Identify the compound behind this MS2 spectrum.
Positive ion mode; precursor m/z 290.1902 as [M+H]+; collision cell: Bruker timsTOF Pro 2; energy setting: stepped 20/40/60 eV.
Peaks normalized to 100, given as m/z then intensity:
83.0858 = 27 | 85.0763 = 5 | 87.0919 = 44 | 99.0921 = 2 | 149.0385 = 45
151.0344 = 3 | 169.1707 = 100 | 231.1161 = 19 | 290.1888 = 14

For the [M+H]+ case the neutral comes to 290.1902 - 1.0073 = 289.1829 Da.
10 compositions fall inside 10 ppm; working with C13H27N3O2S (+1.8 ppm; RDBE 2).
Going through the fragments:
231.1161 C10H19N2O2S+, loss of C3H9N
169.1707 C10H21N2+, loss of C3H7NO2S
87.0919 C4H11N2+, loss of C9H17NO2S
85.0763 C4H9N2+, loss of C9H19NO2S
83.0858 C6H11+, loss of C7H17N3O2S
These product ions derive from CCC1CC1CN1CCN(S(=O)(=O)NC(C)C)CC1, molecular formula C13H27N3O2S.
